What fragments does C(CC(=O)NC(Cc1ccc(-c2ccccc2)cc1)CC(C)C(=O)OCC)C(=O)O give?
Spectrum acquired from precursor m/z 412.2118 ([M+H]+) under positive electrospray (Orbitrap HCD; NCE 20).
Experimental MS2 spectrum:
193.1010 33 C15H13+
221.1324 36 C17H17+
249.1271 39 C18H17O+
266.1536 999 C18H20NO+
295.1692 22 C20H23O2+
320.1648 28 C21H22NO2+
330.1487 21 C22H20NO2+
348.1592 104 C22H22NO3+
